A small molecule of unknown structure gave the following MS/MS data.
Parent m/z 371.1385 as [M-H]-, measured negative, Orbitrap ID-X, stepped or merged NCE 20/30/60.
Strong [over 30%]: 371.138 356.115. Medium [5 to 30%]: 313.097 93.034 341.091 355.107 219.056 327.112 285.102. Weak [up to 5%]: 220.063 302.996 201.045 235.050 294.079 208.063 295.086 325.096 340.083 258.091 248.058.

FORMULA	C23H20N2O3
GROUPS	methoxy; aniline nitrogen; benzene ring; pyridine
SMILES	c1(Nc2cccc(Oc3ccccc3)c2)ccnc2cc(OC)c(OC)cc12
